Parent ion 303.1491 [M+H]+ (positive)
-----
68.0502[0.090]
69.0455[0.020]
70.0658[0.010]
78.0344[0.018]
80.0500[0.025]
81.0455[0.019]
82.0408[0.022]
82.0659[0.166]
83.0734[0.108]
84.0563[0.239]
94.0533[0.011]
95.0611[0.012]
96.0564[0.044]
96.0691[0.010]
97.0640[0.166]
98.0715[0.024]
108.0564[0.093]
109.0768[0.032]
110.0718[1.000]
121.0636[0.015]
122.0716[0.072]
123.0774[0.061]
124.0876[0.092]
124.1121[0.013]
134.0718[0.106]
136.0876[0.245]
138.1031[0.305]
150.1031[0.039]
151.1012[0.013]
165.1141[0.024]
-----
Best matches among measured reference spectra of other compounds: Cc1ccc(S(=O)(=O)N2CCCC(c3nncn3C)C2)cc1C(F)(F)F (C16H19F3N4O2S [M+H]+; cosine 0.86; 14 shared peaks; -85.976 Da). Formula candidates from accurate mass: C20H18N2O (-0.3 ppm), C12H22N4O3S (+1.9 ppm), C10H24F2N4S2 (+2.6 ppm), C8H21F2N6O2P (-4.4 ppm); 31 CHNOPSFCl formulas within 10 ppm. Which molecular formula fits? C12H22N4O3S. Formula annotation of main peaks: 138.1031 C7H12N3+; 136.0876 C7H10N3+; 134.0718 C7H8N3+; 110.0718 C5H8N3+; 108.0564 C5H6N3+; 84.0563 C3H6N3+; 83.0734 C5H9N+; 82.0659 C5H8N+. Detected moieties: methoxy, sulfonamide, piperidine. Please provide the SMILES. COC(C)CS(=O)(=O)N1CCCC(c2nncn2C)C1. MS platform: Bruker timsTOF Pro 2. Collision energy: 60 eV. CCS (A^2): 165.8.
